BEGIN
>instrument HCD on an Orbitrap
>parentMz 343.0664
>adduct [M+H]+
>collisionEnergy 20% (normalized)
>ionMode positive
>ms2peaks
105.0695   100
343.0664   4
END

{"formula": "C18H15ClN2OS", "fragments": "105.0695 C8H9+", "groups": "thioether; benzene ring; aryl chloride", "smiles": "Cc1ccccc1CSc1nccn(-c2cccc(Cl)c2)c1=O"}
